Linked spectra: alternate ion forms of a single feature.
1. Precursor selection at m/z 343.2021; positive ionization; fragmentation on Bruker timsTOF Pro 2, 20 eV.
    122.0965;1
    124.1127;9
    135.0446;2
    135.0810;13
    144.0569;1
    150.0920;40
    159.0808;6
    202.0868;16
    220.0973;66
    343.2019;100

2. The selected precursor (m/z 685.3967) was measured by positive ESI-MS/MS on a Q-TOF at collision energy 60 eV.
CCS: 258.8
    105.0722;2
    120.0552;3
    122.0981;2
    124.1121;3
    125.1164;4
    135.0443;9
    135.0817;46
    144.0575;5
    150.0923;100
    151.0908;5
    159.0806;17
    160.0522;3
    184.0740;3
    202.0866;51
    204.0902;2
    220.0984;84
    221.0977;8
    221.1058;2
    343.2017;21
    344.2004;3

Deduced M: 342.1948 from 343.2021 as [M+H]+; 342.1947 from 685.3967 as [2M+H]+.
FORMULA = C20H26N2O3
FRAGMENTS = from the [M+H]+ precursor, 220.0973 C12H14NO3+, 202.0868 C12H12NO2+, 150.0920 C9H12NO+, 135.0810 C9H11O+, 124.1127 C8H14N+
SMILES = CCn1c(C)cc(C(=O)N2CC(O)CC2c2cccc(OC)c2)c1C
